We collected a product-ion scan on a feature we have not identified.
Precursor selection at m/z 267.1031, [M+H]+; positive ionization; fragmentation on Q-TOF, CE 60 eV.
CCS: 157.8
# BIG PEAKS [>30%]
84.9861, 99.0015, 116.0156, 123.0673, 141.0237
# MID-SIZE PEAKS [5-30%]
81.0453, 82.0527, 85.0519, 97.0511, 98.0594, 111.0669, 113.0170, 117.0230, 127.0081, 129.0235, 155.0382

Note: [M+H]+ assumed; M = 267.1031 - 1.0073 = 266.0958 Da.
formula_candidates=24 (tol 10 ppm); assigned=C10H14N6OS; error=+3.2 ppm; rdbe=7
Formulas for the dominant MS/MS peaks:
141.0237 C4H5N4S+, loss of C6H10N2O
123.0673 C5H7N4+, loss of C5H8N2OS
99.0015 C3H3N2S+, loss of C7H12N4O
84.9861 C2HN2S+, loss of C8H14N4O
81.0453 C4H5N2+, loss of C6H10N4OS
Substructure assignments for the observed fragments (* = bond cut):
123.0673 *c1nnc(N)n1C1CC1
In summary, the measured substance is c1(SCc2noc(CC)n2)nnc(N)n1C1CC1, of composition C10H14N6OS.
